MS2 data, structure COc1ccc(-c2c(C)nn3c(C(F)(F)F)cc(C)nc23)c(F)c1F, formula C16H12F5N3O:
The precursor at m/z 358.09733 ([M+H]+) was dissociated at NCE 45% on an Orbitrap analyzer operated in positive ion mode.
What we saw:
m/z & height \\
286.05350 & 1000 \\
302.04816 & 390 \\
317.07214 & 966 \\
343.07459 & 281 \\
358.09845 & 232 \\
